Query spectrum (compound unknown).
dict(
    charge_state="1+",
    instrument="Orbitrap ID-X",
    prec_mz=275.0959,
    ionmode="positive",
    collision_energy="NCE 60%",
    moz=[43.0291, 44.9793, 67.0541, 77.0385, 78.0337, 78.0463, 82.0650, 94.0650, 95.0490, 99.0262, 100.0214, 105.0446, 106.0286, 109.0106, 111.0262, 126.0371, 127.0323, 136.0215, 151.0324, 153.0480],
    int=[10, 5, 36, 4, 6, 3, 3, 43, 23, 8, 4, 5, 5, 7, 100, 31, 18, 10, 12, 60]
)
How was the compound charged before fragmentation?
[M+H]+
What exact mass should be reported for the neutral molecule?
274.0888
Give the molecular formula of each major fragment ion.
153.0480 C7H9N2S+; 151.0324 C7H7N2S+; 136.0215 C7H6NS+; 127.0323 C5H7N2S+; 126.0371 C6H8NS+
Formula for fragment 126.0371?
C6H8NS+
How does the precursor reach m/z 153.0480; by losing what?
C6H6N2O
Write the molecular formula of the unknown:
C13H14N4OS
What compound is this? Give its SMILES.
Nc1nc2c(s1)CC(NC(=O)c1ccncc1)CC2
